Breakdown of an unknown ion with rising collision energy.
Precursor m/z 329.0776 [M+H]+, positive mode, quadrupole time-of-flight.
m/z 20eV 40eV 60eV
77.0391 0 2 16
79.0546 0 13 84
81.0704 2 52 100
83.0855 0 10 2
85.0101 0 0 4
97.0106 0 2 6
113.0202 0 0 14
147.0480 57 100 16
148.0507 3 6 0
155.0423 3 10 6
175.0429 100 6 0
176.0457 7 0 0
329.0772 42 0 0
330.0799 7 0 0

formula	C14H14F2N2O3S
smiles	O=S1(=O)CCCC(Cc2nc(-c3ccc(F)c(F)c3)no2)C1
